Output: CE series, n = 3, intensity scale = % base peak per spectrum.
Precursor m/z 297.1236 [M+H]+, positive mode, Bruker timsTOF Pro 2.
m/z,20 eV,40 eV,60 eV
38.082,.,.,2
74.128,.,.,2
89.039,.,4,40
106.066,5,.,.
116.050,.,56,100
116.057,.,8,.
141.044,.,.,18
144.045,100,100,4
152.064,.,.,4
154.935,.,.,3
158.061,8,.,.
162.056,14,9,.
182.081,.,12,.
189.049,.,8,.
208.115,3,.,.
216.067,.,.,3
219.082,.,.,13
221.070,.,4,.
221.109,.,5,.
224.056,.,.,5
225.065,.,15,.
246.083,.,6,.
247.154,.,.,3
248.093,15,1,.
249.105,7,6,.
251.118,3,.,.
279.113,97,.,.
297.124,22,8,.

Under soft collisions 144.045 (C9H6NO+) leads; under hard collisions 116.050 (C8H6N+) leads.
fragments: 279.113 C17H15N2O2+, 182.081 C9H12NO3+, 162.056 C9H8NO2+, 144.045 C9H6NO+, 141.044 C9H5N2+, 116.050 C8H6N+, 89.039 C7H5+
formula: C17H16N2O3
name: N-[3-(hydroxymethyl)-4-methoxyphenyl]-1H-indole-7-carboxamide
smiles: COc1ccc(NC(=O)c2cccc3cc[nH]c23)cc1CO
